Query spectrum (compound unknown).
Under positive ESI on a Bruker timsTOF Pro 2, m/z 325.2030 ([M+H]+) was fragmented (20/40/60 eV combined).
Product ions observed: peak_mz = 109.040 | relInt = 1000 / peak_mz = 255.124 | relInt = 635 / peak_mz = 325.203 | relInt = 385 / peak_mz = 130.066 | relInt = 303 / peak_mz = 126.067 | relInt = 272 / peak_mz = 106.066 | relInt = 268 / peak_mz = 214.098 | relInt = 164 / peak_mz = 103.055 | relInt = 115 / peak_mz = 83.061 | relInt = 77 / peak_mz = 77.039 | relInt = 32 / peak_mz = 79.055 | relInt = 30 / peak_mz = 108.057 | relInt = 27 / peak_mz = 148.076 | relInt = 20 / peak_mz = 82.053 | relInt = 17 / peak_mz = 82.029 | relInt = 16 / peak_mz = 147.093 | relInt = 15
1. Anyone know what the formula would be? C19H24N4O
2. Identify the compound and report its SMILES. CCC(CC)n1ncc(C(=O)NC(CC#N)c2ccccc2)c1C
